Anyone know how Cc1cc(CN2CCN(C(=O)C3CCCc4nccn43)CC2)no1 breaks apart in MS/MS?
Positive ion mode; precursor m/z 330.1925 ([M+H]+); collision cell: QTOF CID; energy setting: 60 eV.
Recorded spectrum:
strong (>30%): 121.0768 [C7H9N2+]
medium (5-30%): 119.0611 [C7H7N2+] 106.0533 [C6H6N2+] 81.0456 [C4H5N2+] 107.0614 [C6H7N2+] 149.0717 [C8H9N2O+] 192.1139 [C10H14N3O+] 95.0614 [C5H7N2+]
weak (<5%): 178.0985 [C9H12N3O+] 98.0606 [C5H8NO+] 133.0769 [C8H9N2+] 220.1459 [C12H18N3O+] 147.0922 [C9H11N2+]
